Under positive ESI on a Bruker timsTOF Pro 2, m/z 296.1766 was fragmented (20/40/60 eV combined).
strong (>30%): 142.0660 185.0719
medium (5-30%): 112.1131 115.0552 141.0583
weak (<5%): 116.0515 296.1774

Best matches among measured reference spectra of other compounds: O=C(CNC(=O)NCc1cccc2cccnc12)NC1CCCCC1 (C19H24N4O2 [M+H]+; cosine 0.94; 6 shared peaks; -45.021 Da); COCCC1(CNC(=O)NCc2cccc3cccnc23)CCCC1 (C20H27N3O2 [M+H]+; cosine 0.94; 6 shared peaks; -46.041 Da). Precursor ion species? [M+H]+. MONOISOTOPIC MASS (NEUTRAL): 295.1685. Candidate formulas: C18H21N3O (+2.9 ppm), C8H19F2N9O (+4.3 ppm), C10H25N5O3S (+5.1 ppm); 14 CHNOPSFCl formulas within 10 ppm. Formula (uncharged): C18H21N3O. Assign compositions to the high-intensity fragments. 185.0719 C11H9N2O+, 142.0660 C10H8N+, 141.0583 C10H7N+, 112.1131 C7H14N+. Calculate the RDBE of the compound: 10. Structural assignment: C=CC1CCN(C(=O)NCc2cccc3cccnc23)CC1. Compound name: 4-ethenyl-N-[(quinolin-8-yl)methyl]piperidine-1-carboxamide.
